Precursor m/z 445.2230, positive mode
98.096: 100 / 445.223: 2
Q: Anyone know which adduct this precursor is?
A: [M+H]+
Q: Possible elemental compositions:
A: C22H32F3N2O2P (+0.8 ppm), C26H28N4O3 (-0.9 ppm), C11H29F5N10OS (-2.1 ppm), C20H39Cl2FN2OS (+2.9 ppm), C17H35F2N4O3PS (+4.9 ppm); 68 CHNOPSFCl formulas within 5 ppm
Q: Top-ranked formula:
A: C26H28N4O3
Q: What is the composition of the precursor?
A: C26H29N4O3+
Q: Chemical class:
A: Organic acids and derivatives > Carboxylic acids and derivatives > Amino acids, peptides, and analogues
Q: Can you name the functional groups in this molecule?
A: amide; lactam; methoxy; tertiary amine; benzene ring; indole; piperidine
Q: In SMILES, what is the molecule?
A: COc1ccc2[nH]cc(C=C3C(=O)Nc4ccc(NC(=O)CCN5CCCCC5)cc43)c2c1
Q: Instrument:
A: Orbitrap ID-X
Q: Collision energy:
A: NCE 30%
